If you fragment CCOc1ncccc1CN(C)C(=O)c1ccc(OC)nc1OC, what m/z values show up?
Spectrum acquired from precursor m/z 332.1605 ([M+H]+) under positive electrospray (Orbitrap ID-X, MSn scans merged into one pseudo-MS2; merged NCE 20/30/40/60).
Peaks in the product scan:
m/z (Th)	norm. int.	Ion
197.092	5	C9H13N2O3+
166.050	100	C8H8NO3+
136.076	33	C8H10NO+
136.039	15	C7H6NO2+
110.060	17	C6H8NO+
108.044	27	C6H6NO+
96.044	4	C5H6NO+
93.021	8	C5H3NO+
92.049	4	C6H6N+
85.028	14
82.029	4
80.049	25	C5H6N+
80.013	7
79.018	4	C5H3O+
72.044	4	C3H6NO+
69.033	5
66.034	6	C4H4N+
65.038	11
53.039	16
